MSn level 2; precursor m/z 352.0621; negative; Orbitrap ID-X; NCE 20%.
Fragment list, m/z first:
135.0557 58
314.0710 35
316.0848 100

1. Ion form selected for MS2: [M+Cl]-
2. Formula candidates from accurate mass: C15H16N3O3P (-0.7 ppm), C16H16ClN3O2 (-1.3 ppm), C10H17F2NO8 (+1.5 ppm), C12H14F3N5S (+1.6 ppm); 24 CHNOPSFCl formulas within 5 ppm
3. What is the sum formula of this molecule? C16H16ClN3O2
4. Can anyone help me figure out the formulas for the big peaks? 316.0848 C16H15ClN3O2-; 135.0557 C7H7N2O-
5. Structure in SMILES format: O=C(NCCn1cnc(C2CC2)cc1=O)c1ccc(Cl)cc1
